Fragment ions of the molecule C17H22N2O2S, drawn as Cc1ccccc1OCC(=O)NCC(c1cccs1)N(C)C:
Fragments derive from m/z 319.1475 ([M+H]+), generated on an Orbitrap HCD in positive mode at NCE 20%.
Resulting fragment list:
	'111.0259','3' [C6H7S+]
	'121.0643','5' [C8H9O+]
	'126.0367','6' [C6H8NS+]
	'138.0367','20' [C7H8NS+]
	'217.0679','4'
	'256.0788','3' [C15H14NOS+]
	'274.0895','100' [C15H16NO2S+]
	'319.1473','2' [C17H23N2O2S+]
